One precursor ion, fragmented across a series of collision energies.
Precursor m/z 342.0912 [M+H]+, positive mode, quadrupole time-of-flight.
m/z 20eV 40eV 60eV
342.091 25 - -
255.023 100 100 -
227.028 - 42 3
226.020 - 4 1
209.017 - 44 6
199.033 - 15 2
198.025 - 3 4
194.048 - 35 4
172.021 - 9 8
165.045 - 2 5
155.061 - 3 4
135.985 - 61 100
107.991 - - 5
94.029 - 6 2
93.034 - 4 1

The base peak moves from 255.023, C13H7N2O2S+, at the lowest energy to 135.985, C6H2NOS+, at the highest.
MS2 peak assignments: 255.023 C13H7N2O2S+, 227.028 C12H7N2OS+, 209.017 C12H5N2S+, 199.033 C11H7N2S+, 135.985 C6H2NOS+
Proposed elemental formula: C17H15N3O3S
What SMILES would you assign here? N#Cc1ccc(C(=O)Nc2cccc(C(=O)N3CCOCC3)c2)s1
